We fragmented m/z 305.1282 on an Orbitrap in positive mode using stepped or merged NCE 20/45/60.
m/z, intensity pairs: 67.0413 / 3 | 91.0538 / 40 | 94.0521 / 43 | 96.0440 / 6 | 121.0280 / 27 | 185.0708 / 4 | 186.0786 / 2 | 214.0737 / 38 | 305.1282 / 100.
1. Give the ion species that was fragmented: [M+H]+
2. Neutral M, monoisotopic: 304.1212
3. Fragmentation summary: 214.0737 C12H10N2O2+; 185.0708 C11H9N2O+; 121.0280 C7H5O2+; 94.0521 C5H6N2+; 91.0538 C7H7+
4. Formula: C19H16N2O2
5. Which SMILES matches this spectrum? O=C(Nc1cccnc1)c1ccc(OCc2ccccc2)cc1
6. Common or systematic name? 4-(benzyloxy)-N-(pyridin-3-yl)benzamide
